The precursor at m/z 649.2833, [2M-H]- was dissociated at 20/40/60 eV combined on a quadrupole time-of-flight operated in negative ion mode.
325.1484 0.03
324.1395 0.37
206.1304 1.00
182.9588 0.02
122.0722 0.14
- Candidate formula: C15H23N3O3S
- Major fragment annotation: 206.1304 C11H16N3O-, 122.0722 C6H8N3-
- Compound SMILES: N(C(=O)CC(C)C)c1cc(C2CC2)nn1C1CCS(=O)(=O)C1
- Chemical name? N-[3-cyclopropyl-1-(1,1-dioxo-1lambda6-thiolan-3-yl)-1H-pyrazol-5-yl]-3-methylbutanamide
